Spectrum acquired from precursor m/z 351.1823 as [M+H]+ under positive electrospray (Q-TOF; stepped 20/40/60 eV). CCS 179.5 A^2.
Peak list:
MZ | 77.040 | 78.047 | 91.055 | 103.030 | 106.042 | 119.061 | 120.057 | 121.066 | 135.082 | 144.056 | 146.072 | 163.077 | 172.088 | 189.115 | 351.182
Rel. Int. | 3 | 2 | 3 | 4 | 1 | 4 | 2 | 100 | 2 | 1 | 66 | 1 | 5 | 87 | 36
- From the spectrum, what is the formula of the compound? C20H22N4O2
- Any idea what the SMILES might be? COc1ccc(CCC(=O)N2CCN(c3cc(C#N)ccn3)CC2)cc1
